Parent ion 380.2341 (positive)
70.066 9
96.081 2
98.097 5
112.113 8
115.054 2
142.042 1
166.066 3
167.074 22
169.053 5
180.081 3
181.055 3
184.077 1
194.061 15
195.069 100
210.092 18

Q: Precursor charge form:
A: [M+H]+
Q: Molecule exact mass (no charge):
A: 379.2260
Q: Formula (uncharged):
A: C23H29N3O2
Q: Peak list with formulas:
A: 210.092 C14H12NO+, 195.069 C13H9NO+, 194.061 C13H8NO+, 167.074 C12H9N+, 70.066 C4H8N+
Q: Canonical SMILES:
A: COc1ccc2ccccc2c1-c1cc(CN2CCC(NC(C)C)CC2)on1
Q: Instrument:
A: Bruker timsTOF Pro 2
Q: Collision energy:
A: 60 eV
Q: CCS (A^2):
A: 198.4
